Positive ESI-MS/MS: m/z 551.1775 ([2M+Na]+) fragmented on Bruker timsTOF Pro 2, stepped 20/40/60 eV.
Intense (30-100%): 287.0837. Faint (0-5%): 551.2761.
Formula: C13H16N2O2S
